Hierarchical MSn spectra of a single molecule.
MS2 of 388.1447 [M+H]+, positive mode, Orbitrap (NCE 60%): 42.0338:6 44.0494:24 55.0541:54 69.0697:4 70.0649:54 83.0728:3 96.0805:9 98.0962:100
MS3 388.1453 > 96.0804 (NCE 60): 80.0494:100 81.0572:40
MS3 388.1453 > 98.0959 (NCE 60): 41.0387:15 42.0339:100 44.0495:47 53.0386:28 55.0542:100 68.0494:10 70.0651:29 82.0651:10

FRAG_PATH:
C18H20ClFN7+ -(C12H10ClFN6)-> C6H10N+
C18H20ClFN7+ -(C12H8ClFN6)-> C6H12N+
What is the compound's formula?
C18H19ClFN7
Output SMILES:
CN1CCC(Nc2ncc3ncnc(Nc4ccc(F)c(Cl)c4)c3n2)CC1
Structure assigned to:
Falnidamol
